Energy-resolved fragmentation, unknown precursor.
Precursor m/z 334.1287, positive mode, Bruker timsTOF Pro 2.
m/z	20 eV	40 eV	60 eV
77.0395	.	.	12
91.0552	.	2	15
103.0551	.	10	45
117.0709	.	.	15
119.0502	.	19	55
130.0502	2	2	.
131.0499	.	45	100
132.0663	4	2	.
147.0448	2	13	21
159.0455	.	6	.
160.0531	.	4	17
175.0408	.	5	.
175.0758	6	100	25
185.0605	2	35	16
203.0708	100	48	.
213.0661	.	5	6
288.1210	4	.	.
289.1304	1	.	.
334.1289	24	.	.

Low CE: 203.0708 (C12H11O3+) most intense. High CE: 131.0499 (C9H7O+) most intense.
Which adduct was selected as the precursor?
[M+H]+
Write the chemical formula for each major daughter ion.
203.0708 C12H11O3+, 185.0605 C12H9O2+, 175.0758 C11H11O2+, 160.0531 C10H8O2+, 147.0448 C9H7O2+, 131.0499 C9H7O+, 119.0502 C8H7O+, 117.0709 C9H9+
Based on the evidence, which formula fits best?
C17H19NO6
Structure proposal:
C1(C(=O)O)CN(C(=O)C2CC2c2ccc3c(c2)OCCO3)CCO1
Proper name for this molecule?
4-[2-(2,3-dihydro-1,4-benzodioxin-6-yl)cyclopropanecarbonyl]morpholine-2-carboxylic acid
